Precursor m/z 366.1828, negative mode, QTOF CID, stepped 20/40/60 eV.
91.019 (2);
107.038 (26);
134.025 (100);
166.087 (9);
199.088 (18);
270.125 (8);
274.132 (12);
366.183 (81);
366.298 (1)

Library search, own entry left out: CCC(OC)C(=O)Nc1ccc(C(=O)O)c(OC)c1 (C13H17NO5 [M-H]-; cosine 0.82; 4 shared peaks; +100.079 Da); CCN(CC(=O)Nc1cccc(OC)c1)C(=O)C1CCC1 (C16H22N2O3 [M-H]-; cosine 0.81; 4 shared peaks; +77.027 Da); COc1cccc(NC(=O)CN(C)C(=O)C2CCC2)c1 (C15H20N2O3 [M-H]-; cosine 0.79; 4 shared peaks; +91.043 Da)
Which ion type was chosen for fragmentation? [M-H]-
Which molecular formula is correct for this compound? C21H25N3O3
Key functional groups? amide; benzene ring; pyridine
Enter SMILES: CC(NC(=O)C1CCCC1)C(=O)Nc1cccc(OCc2ccccn2)c1
Which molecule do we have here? 2-(cyclopentylformamido)-N-{3-[(pyridin-2-yl)methoxy]phenyl}propanamide
